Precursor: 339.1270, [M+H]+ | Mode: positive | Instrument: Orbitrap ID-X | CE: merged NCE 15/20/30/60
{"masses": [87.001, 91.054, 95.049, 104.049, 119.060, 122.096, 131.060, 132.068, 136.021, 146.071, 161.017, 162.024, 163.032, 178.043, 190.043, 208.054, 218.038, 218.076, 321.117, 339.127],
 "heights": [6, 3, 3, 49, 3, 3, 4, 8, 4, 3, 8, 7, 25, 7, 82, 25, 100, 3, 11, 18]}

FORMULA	C18H18N4OS
SMILES	Cc1ccc(NC(=O)CSc2ncn(-c3ccccc3)n2)c(C)c1
